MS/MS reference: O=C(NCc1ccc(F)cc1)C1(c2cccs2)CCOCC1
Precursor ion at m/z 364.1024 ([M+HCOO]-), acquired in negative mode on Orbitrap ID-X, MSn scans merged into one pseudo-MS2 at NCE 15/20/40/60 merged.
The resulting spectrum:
|mz|Abundance|annotation|
|---|---|---|
|44.998|67||
|98.991|3||
|109.012|4|C6H5S-|
|122.020|3|C7H6S-|
|135.027|7|C8H7S-|
|137.043|5|C8H9S-|
|165.038|64|C9H9OS-|
|167.054|100|C9H11OS-|
|318.097|73|C17H17FNO2S-|
